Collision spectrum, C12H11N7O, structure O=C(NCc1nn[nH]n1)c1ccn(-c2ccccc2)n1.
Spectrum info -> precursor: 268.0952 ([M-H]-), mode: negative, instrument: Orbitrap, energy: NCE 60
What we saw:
ABUNDANT, above 30% of base peak at m/z 41.998 / 42.009 / 92.050 / 143.061.
LESS ABUNDANT, 5-30% at m/z 50.003.
LOW ABUNDANCE, below 5% at m/z 116.050.
